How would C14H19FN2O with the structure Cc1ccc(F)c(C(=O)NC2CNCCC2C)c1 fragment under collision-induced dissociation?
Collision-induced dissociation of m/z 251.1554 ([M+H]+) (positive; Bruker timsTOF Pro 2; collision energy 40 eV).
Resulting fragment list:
137.041 999 C8H6FO+
98.097 664 C6H12N+
109.046 243 C7H6F+
69.070 94 C5H9+
234.129 76 C14H17FNO+
70.065 36 C4H8N+
83.029 35
154.067 25 C8H9FNO+
81.070 24 C6H9+
